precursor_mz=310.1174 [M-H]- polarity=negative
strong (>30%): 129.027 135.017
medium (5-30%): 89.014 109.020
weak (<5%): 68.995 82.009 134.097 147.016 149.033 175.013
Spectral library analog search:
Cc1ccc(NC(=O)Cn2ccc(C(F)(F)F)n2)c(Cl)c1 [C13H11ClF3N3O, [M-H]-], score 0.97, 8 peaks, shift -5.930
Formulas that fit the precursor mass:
C15H16F3N3O (+0.4 ppm), C12H26ClN3S2 (-3.2 ppm), C11H23FN3O2PS (+4.5 ppm), C9H18F5N3O3 (-6.9 ppm); 37 CHNOPSFCl formulas within 10 ppm
Q: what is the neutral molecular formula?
C15H16F3N3O
What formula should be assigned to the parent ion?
C15H15F3N3O-
Formula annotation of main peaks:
135.017 C4H2F3N2-; 134.097 C9H12N-; 129.027 C5H3F2N2-; 109.020 C5H2FN2-; 89.014 C5HN2-
Functional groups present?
amide, benzene ring, pyrazole, trifluoromethyl
Structure, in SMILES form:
CC(C)c1cccc(NC(=O)Cn2ccc(C(F)(F)F)n2)c1
What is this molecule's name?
N-[3-(propan-2-yl)phenyl]-2-[3-(trifluoromethyl)-1H-pyrazol-1-yl]acetamide
Instrument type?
Bruker timsTOF Pro 2
CE:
40 eV
CCS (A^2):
195.9
